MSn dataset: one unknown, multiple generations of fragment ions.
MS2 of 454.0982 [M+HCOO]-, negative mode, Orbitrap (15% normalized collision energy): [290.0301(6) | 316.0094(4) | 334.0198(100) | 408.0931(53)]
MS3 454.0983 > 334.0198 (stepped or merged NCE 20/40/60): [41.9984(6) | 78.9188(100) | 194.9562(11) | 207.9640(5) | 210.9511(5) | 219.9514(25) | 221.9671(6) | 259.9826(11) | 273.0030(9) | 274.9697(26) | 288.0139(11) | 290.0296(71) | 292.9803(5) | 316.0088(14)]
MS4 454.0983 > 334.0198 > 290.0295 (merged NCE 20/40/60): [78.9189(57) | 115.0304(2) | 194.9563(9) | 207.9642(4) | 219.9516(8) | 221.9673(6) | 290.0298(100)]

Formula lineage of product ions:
C19H25BrN3O5- -(C5H12O3)-> C14H13BrN3O2- -(CO2)-> C13H13BrN3-
Formula	C18H24BrN3O3
Smiles	CC(C)(C)OC(=O)N1C2CCC(C2)C1C(=O)Nc1ccc(Br)cc1N
